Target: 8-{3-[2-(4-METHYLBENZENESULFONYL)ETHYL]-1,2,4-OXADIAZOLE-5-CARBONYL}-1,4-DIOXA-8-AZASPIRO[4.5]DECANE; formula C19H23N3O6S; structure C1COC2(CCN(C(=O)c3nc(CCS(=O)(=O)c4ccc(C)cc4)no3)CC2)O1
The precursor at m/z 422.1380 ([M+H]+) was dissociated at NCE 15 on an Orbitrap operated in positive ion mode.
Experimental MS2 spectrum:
Major [30-100%]: m/z 344.0864 83.0487 127.0747
Moderate [5-30%]: m/z 296.0694 378.1115
